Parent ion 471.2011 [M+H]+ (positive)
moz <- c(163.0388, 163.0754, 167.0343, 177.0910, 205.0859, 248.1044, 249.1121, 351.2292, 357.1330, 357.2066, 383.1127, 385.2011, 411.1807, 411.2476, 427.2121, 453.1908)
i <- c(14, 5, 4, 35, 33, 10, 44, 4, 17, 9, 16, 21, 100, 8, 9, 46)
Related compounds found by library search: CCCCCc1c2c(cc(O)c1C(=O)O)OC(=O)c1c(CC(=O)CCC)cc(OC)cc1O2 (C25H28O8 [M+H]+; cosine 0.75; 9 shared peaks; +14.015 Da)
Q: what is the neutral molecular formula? C26H30O8
Q: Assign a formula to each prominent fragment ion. 453.1908 C26H29O7+; 411.1807 C24H27O6+; 249.1121 C14H17O4+
Metabolite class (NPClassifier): Polyketides; Aromatic polyketides
Elucidated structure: CCCCCC(=O)Cc1cc(O)cc2c1C(=O)Oc1cc(O)c(C(=O)O)c(CCCCC)c1O2
What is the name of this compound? Physodic acid
MS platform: Orbitrap ID-X
Collision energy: 30% (normalized)
